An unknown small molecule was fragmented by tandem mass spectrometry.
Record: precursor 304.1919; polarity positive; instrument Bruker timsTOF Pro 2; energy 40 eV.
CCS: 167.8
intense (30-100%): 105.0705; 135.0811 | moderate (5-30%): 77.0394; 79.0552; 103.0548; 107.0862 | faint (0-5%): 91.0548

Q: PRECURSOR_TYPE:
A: [M+H]+
Q: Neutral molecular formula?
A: C18H25NO3
Q: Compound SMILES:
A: COc1ccc(C)cc1CN1C(C(=O)O)CC2CCCCC21
Q: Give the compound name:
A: 1-[(2-methoxy-5-methylphenyl)methyl]-octahydro-1H-indole-2-carboxylic acid
